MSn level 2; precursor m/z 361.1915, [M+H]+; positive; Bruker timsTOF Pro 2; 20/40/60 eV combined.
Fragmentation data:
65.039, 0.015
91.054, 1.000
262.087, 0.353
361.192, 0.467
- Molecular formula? C23H24N2O2
- Marker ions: 91.054 = benzyl/tropylium
- functional_groups: amide; benzene ring; pyridine
- Deduced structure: O=C(c1cn(Cc2ccccc2)c2ccccc2c1=O)N1CCCCCC1
- Identify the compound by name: 3-(azepane-1-carbonyl)-1-benzyl-1,4-dihydroquinolin-4-one
